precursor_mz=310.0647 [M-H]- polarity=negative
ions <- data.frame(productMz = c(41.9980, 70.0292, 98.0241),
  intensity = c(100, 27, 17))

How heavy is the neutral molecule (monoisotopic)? 311.0724
Formula: C15H15ClFNO3
Annotated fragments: 98.0241 C4H4NO2-; 70.0292 C3H4NO-; 41.9980 CNO-
Seeing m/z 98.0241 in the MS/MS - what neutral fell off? C11H10ClFO
Structure, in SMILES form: CC(O)(CNC(=O)c1c(F)cccc1Cl)Cc1ccco1
Instrument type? Orbitrap ID-X
Energy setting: 60% (normalized)
